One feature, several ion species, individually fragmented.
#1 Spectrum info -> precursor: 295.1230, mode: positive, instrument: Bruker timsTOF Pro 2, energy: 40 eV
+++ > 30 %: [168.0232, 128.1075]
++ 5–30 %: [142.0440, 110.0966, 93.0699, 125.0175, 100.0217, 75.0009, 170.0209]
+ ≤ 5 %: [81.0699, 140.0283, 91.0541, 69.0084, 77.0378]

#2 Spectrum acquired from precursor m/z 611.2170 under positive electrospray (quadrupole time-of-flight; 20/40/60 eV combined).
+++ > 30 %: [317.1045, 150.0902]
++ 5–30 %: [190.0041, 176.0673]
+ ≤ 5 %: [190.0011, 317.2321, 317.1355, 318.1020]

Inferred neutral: 294.1157 from 295.1230 as [M+H]+, 294.1139 from 611.2170 as [2M+Na]+
{"formula": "C13H18N4O2S", "fragments": "from the [2M+Na]+ precursor, 317.1045 C13H18N4NaO2S+, 190.0041 C6H5N3NaOS+", "smiles": "C1CC1c1nnc(NC(=O)NC2CC3CC(O)C2C3)s1"}
